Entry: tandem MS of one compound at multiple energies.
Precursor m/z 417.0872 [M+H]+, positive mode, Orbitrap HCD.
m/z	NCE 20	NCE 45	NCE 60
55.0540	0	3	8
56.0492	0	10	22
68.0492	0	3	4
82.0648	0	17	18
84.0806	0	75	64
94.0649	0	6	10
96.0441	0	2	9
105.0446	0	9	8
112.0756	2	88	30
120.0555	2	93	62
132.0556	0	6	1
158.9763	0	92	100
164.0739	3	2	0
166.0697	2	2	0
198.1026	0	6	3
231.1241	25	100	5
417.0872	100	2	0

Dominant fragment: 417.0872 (C20H19Cl2N4O2+) at low energy, 158.9763 (C7H5Cl2+) at high energy.
1. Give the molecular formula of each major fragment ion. 231.1241 C12H15N4O+; 158.9763 C7H5Cl2+; 120.0555 C6H6N3+; 112.0756 C6H10NO+; 84.0806 C5H10N+; 82.0648 C5H8N+; 56.0492 C3H6N+
2. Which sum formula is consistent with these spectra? C20H18Cl2N4O2
3. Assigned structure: O=C(Cc1ccc(Cl)c(Cl)c1)N1CCC(c2nc(-c3ccccn3)no2)CC1
